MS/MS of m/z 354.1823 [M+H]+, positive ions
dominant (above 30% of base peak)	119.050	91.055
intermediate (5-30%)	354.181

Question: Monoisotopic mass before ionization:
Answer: 353.1739
Question: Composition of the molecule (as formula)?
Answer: C20H23N3O3
Question: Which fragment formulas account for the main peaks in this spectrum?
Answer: 119.050 C8H7O+; 91.055 C7H7+
Question: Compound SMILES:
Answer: Cc1ccc(C(=O)N2CCC(NC(=O)c3cc(C4CC4)on3)CC2)cc1
Question: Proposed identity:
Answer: 5-cyclopropyl-N-[1-(4-methylbenzoyl)piperidin-4-yl]-1,2-oxazole-3-carboxamide
Question: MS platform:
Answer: Bruker timsTOF Pro 2
Question: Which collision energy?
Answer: stepped 20/40/60 eV
Question: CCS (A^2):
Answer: 195.7
